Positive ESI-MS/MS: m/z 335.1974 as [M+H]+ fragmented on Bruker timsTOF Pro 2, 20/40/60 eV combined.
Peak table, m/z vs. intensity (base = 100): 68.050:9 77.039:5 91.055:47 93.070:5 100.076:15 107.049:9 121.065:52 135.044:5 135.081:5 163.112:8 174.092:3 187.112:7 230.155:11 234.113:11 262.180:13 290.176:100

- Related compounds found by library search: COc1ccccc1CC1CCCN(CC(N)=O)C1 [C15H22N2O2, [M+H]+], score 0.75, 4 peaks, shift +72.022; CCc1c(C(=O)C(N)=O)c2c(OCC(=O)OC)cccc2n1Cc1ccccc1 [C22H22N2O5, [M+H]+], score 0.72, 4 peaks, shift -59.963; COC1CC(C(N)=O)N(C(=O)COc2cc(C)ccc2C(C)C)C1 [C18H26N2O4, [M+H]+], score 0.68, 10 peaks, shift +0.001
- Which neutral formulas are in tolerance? C15H27FN2O5 (-0.8 ppm), C18H26N2O4 (+2.6 ppm), C16H31FN2S2 (-3.4 ppm), C8H25ClF2N10 (-5.7 ppm), C16H25F3N2O2 (+9.9 ppm); 29 CHNOPSFCl formulas within 10 ppm
- Neutral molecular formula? C18H26N2O4
- Note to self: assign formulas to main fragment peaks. 290.176 C17H24NO3+; 100.076 C5H10NO+; 91.055 C7H7+
- Hallmark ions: 77.039 = phenyl
- Exam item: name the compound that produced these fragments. (2S,4S)-1-[2-(2-tert-butylphenoxy)acetyl]-4-methoxypyrrolidine-2-carboxamide
- Resolved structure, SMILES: c1cccc(C(C)(C)C)c1OCC(=O)N1CC(OC)CC1C(N)=O
